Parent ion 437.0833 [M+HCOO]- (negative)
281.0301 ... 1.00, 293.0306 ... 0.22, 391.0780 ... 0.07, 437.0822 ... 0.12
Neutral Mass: 392.0848
Formula: C17H21BrN4O2
Precursor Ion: C18H22BrN4O4-
Fragments: 391.0780 C17H20BrN4O2-; 281.0301 C12H14BrN2O-
Rdbe: 9
Smiles: Cc1noc(CCNC(=O)NC2CCCCc3cc(Br)ccc32)n1
Instrument: Bruker timsTOF Pro 2
Collision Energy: 20 eV
Ccs: 204.1
